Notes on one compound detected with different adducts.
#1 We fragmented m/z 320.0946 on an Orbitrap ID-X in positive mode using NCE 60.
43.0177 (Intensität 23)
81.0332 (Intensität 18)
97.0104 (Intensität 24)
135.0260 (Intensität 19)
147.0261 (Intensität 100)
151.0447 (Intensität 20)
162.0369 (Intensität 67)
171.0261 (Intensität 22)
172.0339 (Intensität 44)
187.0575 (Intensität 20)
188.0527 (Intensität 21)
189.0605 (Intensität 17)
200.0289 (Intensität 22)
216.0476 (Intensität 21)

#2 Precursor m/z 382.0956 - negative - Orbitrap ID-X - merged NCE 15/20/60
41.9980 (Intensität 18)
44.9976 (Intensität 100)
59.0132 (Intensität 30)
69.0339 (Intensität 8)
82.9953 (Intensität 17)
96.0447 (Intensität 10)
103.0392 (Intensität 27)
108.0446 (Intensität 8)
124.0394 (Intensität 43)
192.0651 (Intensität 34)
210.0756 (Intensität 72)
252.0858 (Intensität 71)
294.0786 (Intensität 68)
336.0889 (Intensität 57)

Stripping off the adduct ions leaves 337.0979 from 320.0946 as [M+H-H2O]+; 337.0974 from 382.0956 as [M+HCOO]-.
Which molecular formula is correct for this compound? C16H19NO5S. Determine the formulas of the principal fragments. from the [M+HCOO]- precursor, 336.0889 C16H18NO5S-, 210.0756 C10H12NO4-, 192.0651 C10H10NO3-, 124.0394 C6H6NO2-, 44.9976 CHO2-. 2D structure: CC(=O)OC(C)(C)C(=O)NCC(O)(c1ccco1)c1cccs1.
